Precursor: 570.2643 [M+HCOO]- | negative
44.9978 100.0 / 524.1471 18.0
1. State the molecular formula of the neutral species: C27H33F2N7O2
2. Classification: Amines
3. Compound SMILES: CNC(=O)N1CCc2c(c(N3CCCc4cc(-c5cnn(C)c5)c(C(F)F)cc43)nn2C2CCOCC2)C1
4. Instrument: Orbitrap ID-X
5. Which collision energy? NCE 20
